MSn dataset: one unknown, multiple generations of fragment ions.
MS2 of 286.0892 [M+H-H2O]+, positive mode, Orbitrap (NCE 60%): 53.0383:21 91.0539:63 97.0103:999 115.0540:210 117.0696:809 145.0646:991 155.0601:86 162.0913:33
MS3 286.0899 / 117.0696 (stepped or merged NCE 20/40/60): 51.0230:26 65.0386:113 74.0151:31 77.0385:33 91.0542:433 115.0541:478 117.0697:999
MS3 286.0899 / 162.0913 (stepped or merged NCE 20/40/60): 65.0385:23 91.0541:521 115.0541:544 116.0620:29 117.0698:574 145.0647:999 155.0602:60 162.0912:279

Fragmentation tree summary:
C16H16NO2S+, minus C7H7NO2S gives C9H9+
C16H16NO2S+, minus C6H4OS gives C10H12NO+
Top-ranked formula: C16H17NO3S
What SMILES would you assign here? O=C(Cc1cccs1)NCC1(O)CCOc2ccccc21
